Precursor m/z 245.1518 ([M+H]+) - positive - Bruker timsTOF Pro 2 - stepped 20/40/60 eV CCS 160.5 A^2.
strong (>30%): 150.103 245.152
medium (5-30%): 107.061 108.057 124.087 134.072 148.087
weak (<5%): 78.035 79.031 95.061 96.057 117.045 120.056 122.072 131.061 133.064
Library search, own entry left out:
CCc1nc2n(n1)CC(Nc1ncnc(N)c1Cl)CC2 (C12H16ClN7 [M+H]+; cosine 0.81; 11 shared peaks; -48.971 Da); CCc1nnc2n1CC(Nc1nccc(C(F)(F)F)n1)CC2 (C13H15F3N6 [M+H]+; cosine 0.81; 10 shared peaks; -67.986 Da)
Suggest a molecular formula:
C12H16N6
Which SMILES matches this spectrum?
n1ccnc(NC2CCc3nc(CC)nn3C2)c1
